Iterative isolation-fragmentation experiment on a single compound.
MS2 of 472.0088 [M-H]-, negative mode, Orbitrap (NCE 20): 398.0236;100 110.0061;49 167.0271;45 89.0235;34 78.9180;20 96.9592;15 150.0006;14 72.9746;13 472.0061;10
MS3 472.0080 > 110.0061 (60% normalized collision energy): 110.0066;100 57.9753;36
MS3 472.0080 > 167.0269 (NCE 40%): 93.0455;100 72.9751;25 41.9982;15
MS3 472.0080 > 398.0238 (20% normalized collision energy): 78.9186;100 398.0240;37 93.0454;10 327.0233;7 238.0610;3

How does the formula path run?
C19H15BrN5O3S- -(C14H11BrN4O3)-> C5H4NS-
State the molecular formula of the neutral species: C19H16BrN5O3S. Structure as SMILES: Cn1ncc(Br)c1C(=O)Oc1cccc(C=NNC(=O)CSc2ccccn2)c1.
